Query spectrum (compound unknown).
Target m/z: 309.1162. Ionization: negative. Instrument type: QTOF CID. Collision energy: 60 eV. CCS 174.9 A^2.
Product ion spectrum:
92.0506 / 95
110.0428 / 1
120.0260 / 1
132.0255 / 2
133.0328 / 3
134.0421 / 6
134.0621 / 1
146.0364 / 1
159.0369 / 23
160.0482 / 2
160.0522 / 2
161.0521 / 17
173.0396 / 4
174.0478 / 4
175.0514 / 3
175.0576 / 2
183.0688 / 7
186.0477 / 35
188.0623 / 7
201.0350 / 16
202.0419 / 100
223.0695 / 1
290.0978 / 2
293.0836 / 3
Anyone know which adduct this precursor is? [M-H]-. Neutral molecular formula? C17H15FN4O. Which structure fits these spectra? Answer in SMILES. Cc1ccc(C(=O)Nc2c(-c3ccc(F)cc3)ncn2C)cn1.
